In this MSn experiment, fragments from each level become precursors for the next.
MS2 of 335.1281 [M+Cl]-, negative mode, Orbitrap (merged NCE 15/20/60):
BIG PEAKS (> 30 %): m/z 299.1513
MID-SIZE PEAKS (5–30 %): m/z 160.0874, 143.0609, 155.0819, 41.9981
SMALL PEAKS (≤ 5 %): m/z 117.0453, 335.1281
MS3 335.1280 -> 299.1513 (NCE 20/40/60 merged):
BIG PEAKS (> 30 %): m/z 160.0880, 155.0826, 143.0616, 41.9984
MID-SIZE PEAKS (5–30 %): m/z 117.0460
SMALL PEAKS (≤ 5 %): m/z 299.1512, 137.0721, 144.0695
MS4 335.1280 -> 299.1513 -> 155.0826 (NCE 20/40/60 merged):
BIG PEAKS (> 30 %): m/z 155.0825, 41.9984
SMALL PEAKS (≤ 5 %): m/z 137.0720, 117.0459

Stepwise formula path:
C16H20ClN4O2- -(ClH)-> C16H19N4O2- -(C9H8N2)-> C7H11N2O2-
Formula: C16H20N4O2
Smiles: CC(NC(=O)C1CCN(C)C(=O)C1)c1nc2ccccc2[nH]1
